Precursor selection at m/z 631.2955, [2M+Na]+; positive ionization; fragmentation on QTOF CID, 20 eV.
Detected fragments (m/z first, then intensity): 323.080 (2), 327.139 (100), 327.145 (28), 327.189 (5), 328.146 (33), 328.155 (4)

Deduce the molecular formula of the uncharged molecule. C15H20N4O3
Ion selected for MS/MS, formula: C30H40N8NaO6+
